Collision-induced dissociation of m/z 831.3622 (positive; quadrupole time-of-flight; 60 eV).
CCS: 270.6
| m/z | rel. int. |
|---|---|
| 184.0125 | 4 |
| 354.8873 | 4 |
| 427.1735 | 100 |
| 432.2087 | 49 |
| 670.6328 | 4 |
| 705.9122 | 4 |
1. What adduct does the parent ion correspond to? [2M+Na]+
2. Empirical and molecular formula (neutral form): C23H24N4O3
3. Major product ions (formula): 427.1735 C23H24N4NaO3+, 184.0125 C7H3N3NaO2+
4. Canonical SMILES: O=C(Cc1noc(C2CC(=O)N(Cc3ccccc3)C2)n1)NCCc1ccccc1
